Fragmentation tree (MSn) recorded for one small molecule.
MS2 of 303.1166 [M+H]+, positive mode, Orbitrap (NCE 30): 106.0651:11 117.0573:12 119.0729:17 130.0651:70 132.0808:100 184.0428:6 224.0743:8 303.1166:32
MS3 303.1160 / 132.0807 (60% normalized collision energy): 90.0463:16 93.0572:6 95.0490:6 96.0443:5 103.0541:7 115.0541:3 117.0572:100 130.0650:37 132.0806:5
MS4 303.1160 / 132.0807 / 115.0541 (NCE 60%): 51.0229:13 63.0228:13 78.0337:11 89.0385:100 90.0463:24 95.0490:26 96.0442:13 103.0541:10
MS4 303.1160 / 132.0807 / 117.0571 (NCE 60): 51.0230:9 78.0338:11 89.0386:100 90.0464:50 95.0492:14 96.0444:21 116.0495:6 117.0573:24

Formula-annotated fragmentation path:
C16H19N2O2S+, minus C7H9NO2S gives C9H10N+, minus H3N gives C9H7+
C16H19N2O2S+, minus C7H9NO2S gives C9H10N+, minus CH3 gives C8H7N+
1. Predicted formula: C16H18N2O2S
2. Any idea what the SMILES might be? c1ccncc1C1CCCN1c1ccccc1S(C)(=O)=O
